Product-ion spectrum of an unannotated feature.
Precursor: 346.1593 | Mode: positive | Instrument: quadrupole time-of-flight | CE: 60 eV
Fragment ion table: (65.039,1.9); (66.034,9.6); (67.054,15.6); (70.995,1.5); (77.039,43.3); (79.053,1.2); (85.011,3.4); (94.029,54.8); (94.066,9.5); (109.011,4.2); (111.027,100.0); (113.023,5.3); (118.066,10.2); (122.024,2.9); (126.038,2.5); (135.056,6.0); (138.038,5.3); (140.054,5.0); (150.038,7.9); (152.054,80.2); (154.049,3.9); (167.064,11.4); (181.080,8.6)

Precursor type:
[M+H]+
What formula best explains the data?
C18H23N3O2S
Output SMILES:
Cc1nc2c(s1)C(N(C)C(=O)c1cccc(OC(C)C)n1)CCC2
